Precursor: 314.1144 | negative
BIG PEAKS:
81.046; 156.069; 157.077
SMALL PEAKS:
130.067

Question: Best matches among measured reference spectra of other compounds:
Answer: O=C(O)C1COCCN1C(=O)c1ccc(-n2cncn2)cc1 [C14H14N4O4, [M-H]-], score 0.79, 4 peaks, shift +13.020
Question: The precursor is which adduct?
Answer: [M-H]-
Question: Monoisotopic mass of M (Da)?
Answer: 315.1219
Question: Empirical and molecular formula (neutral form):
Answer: C16H17N3O4
Question: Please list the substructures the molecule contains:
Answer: carboxylic acid, amide, benzene ring, morpholine, pyrazole
Question: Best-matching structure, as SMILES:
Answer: Cc1cnn(-c2ccc(C(=O)N3CCOCC3C(=O)O)cc2)c1
Question: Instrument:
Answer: Bruker timsTOF Pro 2
Question: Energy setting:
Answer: 60 eV
Question: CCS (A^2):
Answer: 183.6
